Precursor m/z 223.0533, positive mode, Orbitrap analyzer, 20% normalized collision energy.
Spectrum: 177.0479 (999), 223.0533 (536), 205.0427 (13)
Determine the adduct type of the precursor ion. [M+H]+
Best-fit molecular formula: C10H10N2O2S
Losses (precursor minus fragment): CH2O2 (formic acid (or H2O + CO)) to 177.0479
Count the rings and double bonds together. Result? 7
Annotated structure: Cc1nc(-c2cc(C(=O)O)n(C)c2)cs1
